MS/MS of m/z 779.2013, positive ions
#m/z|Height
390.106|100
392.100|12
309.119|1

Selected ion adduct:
[2M+H]+
Deduce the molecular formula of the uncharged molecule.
C17H19N5O2S2
Instrument:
Bruker timsTOF Pro 2
Which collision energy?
stepped 20/40/60 eV
Collision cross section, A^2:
267.1
